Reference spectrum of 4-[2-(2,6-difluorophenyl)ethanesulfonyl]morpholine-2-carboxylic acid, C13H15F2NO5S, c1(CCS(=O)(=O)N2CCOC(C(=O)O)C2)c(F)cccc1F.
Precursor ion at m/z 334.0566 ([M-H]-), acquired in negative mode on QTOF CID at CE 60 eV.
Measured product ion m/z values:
> 30 %: 130.0505 75.9853 [CH2NOS-]. 5–30 %: 105.9953 63.9616 [O2S-] 64.9698 [HO2S-] 156.0335.
